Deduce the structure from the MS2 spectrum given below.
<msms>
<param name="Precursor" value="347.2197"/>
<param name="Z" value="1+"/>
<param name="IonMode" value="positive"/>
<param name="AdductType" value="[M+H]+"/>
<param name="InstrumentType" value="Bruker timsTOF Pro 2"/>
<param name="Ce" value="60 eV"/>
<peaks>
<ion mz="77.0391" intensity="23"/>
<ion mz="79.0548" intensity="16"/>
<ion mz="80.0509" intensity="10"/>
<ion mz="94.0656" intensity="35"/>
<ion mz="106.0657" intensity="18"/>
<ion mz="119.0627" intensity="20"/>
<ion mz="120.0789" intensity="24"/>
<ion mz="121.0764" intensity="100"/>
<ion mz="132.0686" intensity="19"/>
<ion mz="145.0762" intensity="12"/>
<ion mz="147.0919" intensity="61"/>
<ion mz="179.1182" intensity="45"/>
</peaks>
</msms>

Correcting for [M+H]+, the parent compound comes out at 347.2197 - 1.0073 = 346.2124 Da.
Within 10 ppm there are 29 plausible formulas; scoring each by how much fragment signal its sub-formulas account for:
C17H26N6O2 +2.0 ppm, 86%
C12H24F2N10 -8.4 ppm, 83%
C15H25F3N6 +9.1 ppm, 83%
C17H26N6O2 (+2.0 ppm, RDBE 8) gives the best fit to the product ions.
Explained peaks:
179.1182 C10H15N2O+, loss of C7H12N4O
147.0919 C9H11N2+, loss of C8H16N4O2
132.0686 C8H8N2+, loss of C9H19N4O2
121.0764 C7H9N2+, loss of C10H18N4O2
119.0627 C7H7N2+, loss of C10H20N4O2
Solution: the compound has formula C17H26N6O2 and SMILES N(C(=O)c1cn(C(C)(C)C)nn1)C1CCCc2cn(CCOC)nc21.
